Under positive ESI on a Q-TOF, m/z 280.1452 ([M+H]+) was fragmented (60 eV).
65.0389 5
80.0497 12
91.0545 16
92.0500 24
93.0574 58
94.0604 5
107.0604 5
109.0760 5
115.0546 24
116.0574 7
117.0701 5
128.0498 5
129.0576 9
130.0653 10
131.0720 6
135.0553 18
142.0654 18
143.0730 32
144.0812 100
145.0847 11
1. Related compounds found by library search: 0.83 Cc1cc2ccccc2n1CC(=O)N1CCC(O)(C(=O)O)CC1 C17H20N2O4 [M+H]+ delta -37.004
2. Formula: C17H17N3O
3. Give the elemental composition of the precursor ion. C17H18N3O+
4. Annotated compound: 2-(7-methyl-1H-indol-3-yl)-N-[(pyridin-3-yl)methyl]acetamide
5. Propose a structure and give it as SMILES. Cc1cccc2c(CC(=O)NCc3cccnc3)c[nH]c12
